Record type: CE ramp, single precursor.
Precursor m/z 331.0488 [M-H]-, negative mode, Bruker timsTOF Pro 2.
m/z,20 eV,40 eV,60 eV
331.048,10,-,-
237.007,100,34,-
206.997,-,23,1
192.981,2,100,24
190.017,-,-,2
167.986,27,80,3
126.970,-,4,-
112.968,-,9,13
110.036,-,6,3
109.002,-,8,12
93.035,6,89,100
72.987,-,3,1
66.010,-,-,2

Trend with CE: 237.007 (C6H4F3N4OS-) dominant early, 93.035 (C6H5O-) dominant late.
Formula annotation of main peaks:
237.007 C6H4F3N4OS-, 206.997 C5H2F3N4S-, 192.981 C4F3N4S-, 167.986 C3HF3N3S-, 93.035 C6H5O-
Neutral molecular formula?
C12H11F3N4O2S
Proposed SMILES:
c1(C(F)(F)F)nnc(NC(=O)NCCOc2ccccc2)s1
